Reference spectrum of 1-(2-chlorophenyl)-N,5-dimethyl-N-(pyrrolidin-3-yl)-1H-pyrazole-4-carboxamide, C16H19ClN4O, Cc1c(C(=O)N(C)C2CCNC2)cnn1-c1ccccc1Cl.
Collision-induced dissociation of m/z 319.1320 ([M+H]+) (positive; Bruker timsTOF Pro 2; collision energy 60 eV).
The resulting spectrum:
101.039 / 14, 111.000 / 46 = C6H4Cl+, 123.001 / 18, 128.050 / 34, 150.011 / 43,
152.027 / 69, 155.061 / 82 = C10H7N2+, 156.068 / 56 = C10H8N2+, 164.027 / 36, 167.038 / 17,
179.011 / 16, 183.057 / 12, 184.064 / 40, 191.037 / 14 = C10H8ClN2+, 219.032 / 100 = C11H8ClN2O+
CCS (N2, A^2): 180.1
